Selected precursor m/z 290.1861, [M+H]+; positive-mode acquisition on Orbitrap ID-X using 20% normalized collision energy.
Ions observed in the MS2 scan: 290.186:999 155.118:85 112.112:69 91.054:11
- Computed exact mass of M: 289.1790
- Candidate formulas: C16H23N3O2 (-0.7 ppm), C11H24ClN7 (+2.3 ppm), C13H24FN3O3 (-4.7 ppm); 6 CHNOPSFCl formulas within 5 ppm
- Formula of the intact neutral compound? C16H23N3O2
- Moieties: amide, tertiary amine, benzene ring, pyrrolidine
- Proposed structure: CCN1CCCC1CNC(=O)C(=O)NCc1ccccc1
